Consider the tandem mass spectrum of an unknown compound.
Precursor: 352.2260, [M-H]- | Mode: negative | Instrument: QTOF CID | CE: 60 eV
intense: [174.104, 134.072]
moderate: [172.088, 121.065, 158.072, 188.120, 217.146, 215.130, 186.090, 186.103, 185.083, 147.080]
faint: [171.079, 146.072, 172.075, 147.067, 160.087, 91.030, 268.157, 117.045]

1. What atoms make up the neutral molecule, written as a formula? C19H27N7
2. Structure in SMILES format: c1c(CN2CC(c3nc(C4CC4)n[nH]3)C(C3CC3)C2)nnn1C1CCC1
